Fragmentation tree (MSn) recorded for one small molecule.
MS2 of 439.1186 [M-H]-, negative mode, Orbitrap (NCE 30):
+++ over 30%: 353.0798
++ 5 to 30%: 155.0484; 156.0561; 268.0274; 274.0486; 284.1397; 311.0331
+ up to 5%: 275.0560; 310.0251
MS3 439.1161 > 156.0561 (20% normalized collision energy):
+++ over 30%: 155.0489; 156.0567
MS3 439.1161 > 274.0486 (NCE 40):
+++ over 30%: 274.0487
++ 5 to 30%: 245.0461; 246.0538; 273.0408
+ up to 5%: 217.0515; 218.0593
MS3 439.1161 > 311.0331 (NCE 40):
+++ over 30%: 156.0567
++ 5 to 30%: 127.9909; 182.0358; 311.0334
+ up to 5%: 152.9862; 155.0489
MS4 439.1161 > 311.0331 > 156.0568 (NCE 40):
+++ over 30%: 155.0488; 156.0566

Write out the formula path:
C22H20ClN4O4- -(C13H14ClNO4)-> C9H6N3-
C22H20ClN4O4- -(C7H14ClO2)-> C15H6N4O2-
C22H20ClN4O4- -(C7H12O2)-> C15H8ClN4O2- -(C6H2ClNO2)-> C9H6N3-
formula	C22H21ClN4O4
smiles	C(CCn1ccc2c(-c3noc(-c4cnc(OC(C)C)c(Cl)c4)n3)cccc21)C(=O)O
